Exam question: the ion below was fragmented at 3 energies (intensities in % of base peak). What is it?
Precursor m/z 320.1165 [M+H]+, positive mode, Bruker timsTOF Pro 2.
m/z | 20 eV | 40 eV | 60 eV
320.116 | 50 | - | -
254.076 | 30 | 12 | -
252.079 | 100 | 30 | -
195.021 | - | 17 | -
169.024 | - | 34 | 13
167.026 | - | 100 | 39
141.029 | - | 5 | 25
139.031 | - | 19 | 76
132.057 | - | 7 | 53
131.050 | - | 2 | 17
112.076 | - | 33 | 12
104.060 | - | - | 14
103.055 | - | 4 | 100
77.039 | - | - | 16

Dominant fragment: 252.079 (C13H15ClNO2+) at low energy, 103.055 (C8H7+) at high energy.
Q: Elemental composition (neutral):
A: C16H18ClN3O2
Q: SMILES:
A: C1Oc2ccc(Cl)cc2CC1C(=O)NCCCn1ccnc1
